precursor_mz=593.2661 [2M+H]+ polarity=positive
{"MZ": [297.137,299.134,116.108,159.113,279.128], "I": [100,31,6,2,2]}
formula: C15H21ClN2O2
rdbe: 6
smiles: CC(NC(=O)NCC1CCCC1O)c1ccccc1Cl
instrument: Bruker timsTOF Pro 2
collision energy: 20 eV
ccs: 241.0
